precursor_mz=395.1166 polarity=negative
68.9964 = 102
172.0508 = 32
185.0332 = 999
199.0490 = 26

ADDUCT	[M-H]-
FORMULA	C18H19F3N4OS
FRAGMENTS	185.0332 C8H4F3N2-; 172.0508 C9H6N3O-; 68.9964 CF3-
SMILES	CN(C)C(CNC(=O)Cn1c(C(F)(F)F)nc2ccccc21)c1cccs1
INSTRUMENT	Bruker timsTOF Pro 2
COLLISION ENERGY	40 eV
CCS	197.8
